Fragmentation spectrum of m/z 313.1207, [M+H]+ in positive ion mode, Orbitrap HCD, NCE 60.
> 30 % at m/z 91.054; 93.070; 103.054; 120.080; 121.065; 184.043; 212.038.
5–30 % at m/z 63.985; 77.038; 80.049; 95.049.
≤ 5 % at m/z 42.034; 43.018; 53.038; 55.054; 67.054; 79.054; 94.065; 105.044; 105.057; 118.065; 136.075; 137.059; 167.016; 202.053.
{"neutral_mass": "312.1144", "formula": "C14H20N2O4S", "groups": "amide, sulfonamide, benzene ring", "smiles": "Cc1cc(S(N)(=O)=O)cc(C(=O)NCC2CCCO2)c1C"}
